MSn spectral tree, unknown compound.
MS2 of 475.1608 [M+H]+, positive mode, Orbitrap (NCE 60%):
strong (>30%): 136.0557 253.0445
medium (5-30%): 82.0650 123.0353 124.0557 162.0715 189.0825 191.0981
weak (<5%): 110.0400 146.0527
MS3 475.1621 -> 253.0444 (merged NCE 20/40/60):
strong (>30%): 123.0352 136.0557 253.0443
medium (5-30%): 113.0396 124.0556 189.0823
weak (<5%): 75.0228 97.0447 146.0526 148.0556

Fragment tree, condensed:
C23H25F2N4O3S+ -(C12H15FN2O)-> C11H10FN2O2S+
formula: C23H24F2N4O3S
smiles: Cc1nn(-c2ccc(F)cc2)c(C)c1S(=O)(=O)N1CCC(C(=O)Nc2ccccc2F)CC1
